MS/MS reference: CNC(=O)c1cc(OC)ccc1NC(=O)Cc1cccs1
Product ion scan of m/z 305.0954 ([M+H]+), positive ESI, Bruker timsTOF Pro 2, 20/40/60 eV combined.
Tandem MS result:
97.0115 , 45 | 120.0444 , 2 | 122.0606 , 4 | 134.0613 , 2 | 150.0557 , 3 | 162.0553 , 21 | 176.0348 , 2 | 274.0538 , 100
